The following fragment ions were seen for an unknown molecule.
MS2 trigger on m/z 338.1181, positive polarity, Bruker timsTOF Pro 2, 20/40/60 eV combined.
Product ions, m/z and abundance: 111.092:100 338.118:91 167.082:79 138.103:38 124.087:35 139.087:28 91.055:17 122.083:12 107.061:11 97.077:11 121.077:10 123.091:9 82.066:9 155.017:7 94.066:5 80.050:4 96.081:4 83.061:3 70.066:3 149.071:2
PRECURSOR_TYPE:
[M+H]+
Monoisotopic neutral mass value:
337.1096
Report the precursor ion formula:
C15H20N3O4S+
Which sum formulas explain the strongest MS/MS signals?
167.082 C8H11N2O2+; 138.103 C7H12N3+; 111.092 C6H11N2+
What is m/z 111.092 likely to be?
C6H11N2+
What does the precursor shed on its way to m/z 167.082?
C7H9NO2S
Formula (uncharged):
C15H19N3O4S
Deduced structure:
Cc1ccc(S(=O)(=O)NC(C(=O)O)c2c(C)nn(C)c2C)cc1
